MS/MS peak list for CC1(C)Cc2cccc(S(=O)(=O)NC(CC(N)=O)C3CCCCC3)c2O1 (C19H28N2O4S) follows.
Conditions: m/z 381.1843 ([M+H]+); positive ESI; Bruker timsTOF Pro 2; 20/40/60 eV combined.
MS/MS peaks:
MZ: 322.148 211.043 95.087 119.086 91.055 147.081 154.123 146.073 193.033 137.097 228.069 132.058 381.185 163.076
Relative intensity: 100 34 18 15 11 9 8 6 5 4 3 3 3 3
label: [C17H24NO3S+] [C10H11O3S+] [C7H11+] [C9H11+] [C7H7+] [C10H11O+] [C9H16NO+] [C10H10O+] [C10H9O2S+] [C9H13O+] [C10H14NO3S+] [C9H8O+] [C19H29N2O4S+] -
CCS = 187.1
